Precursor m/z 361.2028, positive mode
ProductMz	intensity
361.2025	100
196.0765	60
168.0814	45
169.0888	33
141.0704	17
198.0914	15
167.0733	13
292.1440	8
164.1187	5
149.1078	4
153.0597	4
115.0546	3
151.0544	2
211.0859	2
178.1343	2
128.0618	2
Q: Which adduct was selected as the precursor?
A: [M+H]+
Q: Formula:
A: C22H24N4O
Q: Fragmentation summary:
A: 198.0914 C13H12NO+, 196.0765 C13H10NO+, 169.0888 C12H11N+, 168.0814 C12H10N+, 167.0733 C12H9N+
Q: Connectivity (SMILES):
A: Cc1nc(-c2ccccc2)ccc1C(=O)N1CCCC1c1c(C)n[nH]c1C
Q: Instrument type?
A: Bruker timsTOF Pro 2
Q: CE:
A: 20/40/60 eV combined
Q: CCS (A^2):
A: 185.9
